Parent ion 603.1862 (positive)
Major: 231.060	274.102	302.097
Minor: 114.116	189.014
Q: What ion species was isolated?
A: [2M+H]+
Q: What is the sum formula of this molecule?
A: C12H16FN3O3S
Q: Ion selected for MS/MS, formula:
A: C24H33F2N6O6S2+
Q: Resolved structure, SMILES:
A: CCC1C(=O)NCCCN1S(=O)(=O)c1cncc(F)c1
Q: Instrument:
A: Bruker timsTOF Pro 2
Q: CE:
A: 40 eV
Q: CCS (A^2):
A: 222.9
